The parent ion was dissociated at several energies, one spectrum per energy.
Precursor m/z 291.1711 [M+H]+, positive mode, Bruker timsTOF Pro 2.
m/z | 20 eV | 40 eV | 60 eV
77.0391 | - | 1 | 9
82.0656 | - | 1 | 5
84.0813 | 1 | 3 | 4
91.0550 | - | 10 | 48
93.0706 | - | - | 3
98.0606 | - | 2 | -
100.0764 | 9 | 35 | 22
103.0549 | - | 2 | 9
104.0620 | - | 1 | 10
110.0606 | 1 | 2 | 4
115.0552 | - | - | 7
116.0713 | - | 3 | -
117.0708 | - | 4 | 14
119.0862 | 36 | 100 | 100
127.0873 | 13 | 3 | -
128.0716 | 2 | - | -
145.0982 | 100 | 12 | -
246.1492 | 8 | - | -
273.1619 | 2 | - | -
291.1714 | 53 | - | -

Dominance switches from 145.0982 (C6H13N2O2+) to 119.0862 (C9H11+) across the collision energy range.
fragments: 145.0982 C6H13N2O2+; 127.0873 C6H11N2O+; 119.0862 C9H11+; 117.0708 C9H9+; 104.0620 C8H8+; 100.0764 C5H10NO+; 91.0550 C7H7+
formula: C16H22N2O3
smiles: Cc1cccc(C)c1CC(=O)N1CCCC(O)(C(N)=O)C1
